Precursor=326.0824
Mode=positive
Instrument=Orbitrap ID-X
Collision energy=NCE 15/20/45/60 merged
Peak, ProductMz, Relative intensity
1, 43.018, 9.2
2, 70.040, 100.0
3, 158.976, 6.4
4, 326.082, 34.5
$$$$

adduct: [M+H]+
neutral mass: 325.0749
fragments: 70.040 C2H4N3+
formula: C15H17Cl2N3O
rdbe: 8
groups: alcohol; benzene ring; aryl chloride
name: Diniconazole
smiles: CC(C)(C)C(O)C(=Cc1ccc(Cl)cc1Cl)n1cncn1
